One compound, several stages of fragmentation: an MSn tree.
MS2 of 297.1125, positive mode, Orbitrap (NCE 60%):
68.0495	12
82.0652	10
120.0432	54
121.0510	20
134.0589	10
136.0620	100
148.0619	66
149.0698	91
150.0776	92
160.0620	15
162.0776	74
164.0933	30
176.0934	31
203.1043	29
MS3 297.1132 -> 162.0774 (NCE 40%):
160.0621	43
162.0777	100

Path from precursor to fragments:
C11H17N6O2S+ -(C4H9NO2S)-> C7H8N5+
Question: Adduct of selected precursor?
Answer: [M+H]+
Question: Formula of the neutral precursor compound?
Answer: C11H16N6O2S
Question: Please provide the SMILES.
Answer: CC1CN(c2ncnc3nc[nH]c23)CCN1S(C)(=O)=O
